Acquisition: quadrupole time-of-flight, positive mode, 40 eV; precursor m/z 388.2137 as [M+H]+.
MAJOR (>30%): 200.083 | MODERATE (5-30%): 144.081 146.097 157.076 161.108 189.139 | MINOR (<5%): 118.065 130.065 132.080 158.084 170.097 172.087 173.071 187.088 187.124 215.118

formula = C23H25N5O
smiles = Cc1c(NC(=O)N2CCCN3c4ccccc4CC3C2)cnn1-c1ccccc1
